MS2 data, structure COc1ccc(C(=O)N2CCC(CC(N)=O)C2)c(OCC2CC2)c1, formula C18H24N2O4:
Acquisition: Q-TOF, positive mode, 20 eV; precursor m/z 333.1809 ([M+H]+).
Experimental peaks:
mass/charge & rel_int & Ion \\
112.076 & 4 & C6H10NO+ \\
129.103 & 86 & C6H13N2O+ \\
151.040 & 35 & C8H7O3+ \\
155.082 & 17 & C7H11N2O2+ \\
163.039 & 10 & C9H7O3+ \\
163.075 & 2 & C10H11O2+ \\
177.091 & 8 & C11H13O2+ \\
205.086 & 100 & C12H13O3+ \\
279.134 & 69 & C14H19N2O4+ \\
291.135 & 6 & C15H19N2O4+ \\
333.181 & 62 & C18H25N2O4+ \\
Collision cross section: 181.9
